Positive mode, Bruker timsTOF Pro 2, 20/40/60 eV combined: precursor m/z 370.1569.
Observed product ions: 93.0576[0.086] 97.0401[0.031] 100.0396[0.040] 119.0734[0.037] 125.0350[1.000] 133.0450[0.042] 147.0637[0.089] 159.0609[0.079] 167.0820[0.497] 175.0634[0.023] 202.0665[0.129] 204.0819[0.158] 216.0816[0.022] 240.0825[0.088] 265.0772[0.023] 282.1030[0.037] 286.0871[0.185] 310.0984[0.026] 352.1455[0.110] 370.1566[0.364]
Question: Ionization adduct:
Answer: [M+H]+
Question: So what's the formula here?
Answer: C20H20FN3O3
Question: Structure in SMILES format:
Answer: CC(C)c1noc(CCC(=O)Nc2ccc(Oc3cccc(F)c3)cc2)n1
